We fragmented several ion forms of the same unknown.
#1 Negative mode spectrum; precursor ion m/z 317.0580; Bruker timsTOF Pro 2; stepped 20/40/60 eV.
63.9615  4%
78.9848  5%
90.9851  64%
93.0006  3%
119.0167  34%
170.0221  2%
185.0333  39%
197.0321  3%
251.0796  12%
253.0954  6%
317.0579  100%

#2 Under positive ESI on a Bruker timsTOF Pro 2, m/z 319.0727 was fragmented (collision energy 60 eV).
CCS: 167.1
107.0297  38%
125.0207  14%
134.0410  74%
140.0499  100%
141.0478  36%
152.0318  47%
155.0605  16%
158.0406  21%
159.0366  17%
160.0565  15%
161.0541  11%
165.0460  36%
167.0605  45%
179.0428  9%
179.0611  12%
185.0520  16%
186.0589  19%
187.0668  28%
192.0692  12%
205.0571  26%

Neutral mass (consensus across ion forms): 318.0653 from 317.0580 as [M-H]-, 318.0654 from 319.0727 as [M+H]+
1. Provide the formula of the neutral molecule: C13H13F3N2O2S
2. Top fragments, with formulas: from the [M+H]+ precursor, 205.0571 C11H7F2N2+; 187.0668 C11H8FN2+; 155.0605 C10H7N2+; 140.0499 C10H6N+
3. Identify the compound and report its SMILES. N#Cc1ccc(C(F)(F)F)c(NCC2CCCS2(=O)=O)c1
4. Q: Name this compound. 3-{[(1,1-dioxo-1lambda6-thiolan-2-yl)methyl]amino}-4-(trifluoromethyl)benzonitrile
